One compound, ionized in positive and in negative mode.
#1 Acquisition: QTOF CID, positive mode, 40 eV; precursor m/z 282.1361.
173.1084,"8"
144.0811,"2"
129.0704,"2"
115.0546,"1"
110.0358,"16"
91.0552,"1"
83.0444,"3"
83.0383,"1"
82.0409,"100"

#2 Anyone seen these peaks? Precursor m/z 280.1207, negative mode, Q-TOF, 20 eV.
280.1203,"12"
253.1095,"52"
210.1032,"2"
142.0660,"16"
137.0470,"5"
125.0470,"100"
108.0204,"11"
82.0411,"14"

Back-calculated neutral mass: 281.1288 from 282.1361 as [M+H]+, 281.1280 from 280.1207 as [M-H]-.
Formula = C15H15N5O
Fragments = from the [M+H]+ precursor, 173.1084 C11H13N2+, 110.0358 C4H4N3O+, 82.0409 C3H4N3+
Smiles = N#CC1CN(C(=O)Cc2nc[nH]n2)CC1c1ccccc1
